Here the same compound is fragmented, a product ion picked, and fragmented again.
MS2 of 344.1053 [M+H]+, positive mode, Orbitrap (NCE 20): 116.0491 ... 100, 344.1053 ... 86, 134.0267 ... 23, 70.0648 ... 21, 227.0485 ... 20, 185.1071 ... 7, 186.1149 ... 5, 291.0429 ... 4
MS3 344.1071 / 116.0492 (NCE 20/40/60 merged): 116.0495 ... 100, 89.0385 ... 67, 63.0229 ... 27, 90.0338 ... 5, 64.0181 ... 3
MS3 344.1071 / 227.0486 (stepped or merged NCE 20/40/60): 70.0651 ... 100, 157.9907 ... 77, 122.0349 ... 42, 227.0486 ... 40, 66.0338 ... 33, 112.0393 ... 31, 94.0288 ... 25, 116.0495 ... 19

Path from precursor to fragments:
C17H18N3O3S+, minus C9H12N2O3S gives C8H6N+
C17H18N3O3S+, minus C8H7N gives C9H11N2O3S+
Question: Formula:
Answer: C17H17N3O3S
Question: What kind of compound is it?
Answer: Pyridines and derivatives / Pyridinesulfonamides
Question: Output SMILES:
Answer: N#Cc1cccc(Cn2cc(S(=O)(=O)N3CCCC3)ccc2=O)c1
Question: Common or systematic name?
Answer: 3-{[2-OXO-5-(PYRROLIDINE-1-SULFONYL)-1,2-DIHYDROPYRIDIN-1-YL]METHYL}BENZONITRILE
